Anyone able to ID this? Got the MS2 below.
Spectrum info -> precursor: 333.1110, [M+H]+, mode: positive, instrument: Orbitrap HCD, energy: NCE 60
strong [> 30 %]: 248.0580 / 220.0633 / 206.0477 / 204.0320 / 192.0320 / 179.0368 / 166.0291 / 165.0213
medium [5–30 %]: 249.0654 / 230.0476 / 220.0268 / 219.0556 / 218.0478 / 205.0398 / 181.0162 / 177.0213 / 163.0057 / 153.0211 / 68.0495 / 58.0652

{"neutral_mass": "332.1040", "formula": "C16H17ClN4O2", "name": "4-(6-chloroquinoxalin-2-yl)-N-cyclopropylmorpholine-2-carboxamide", "smiles": "O=C(NC1CC1)C1CN(c2cnc3cc(Cl)ccc3n2)CCO1"}
